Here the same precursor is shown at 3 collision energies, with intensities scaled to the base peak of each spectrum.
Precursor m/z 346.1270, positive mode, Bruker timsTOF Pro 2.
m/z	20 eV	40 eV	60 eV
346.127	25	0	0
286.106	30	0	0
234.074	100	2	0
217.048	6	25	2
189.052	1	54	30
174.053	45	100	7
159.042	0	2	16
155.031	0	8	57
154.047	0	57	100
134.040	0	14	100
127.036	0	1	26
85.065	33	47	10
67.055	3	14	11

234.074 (C10H11F3NO2+) rules the low-energy spectrum, and 154.047 (C8H6F2N+) rules the high-energy one.
1. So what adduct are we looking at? [M+H]+
2. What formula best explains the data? C16H18F3NO4
3. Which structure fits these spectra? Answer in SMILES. COC(=O)C(NC(=O)C1CCOCC1)c1ccccc1C(F)(F)F
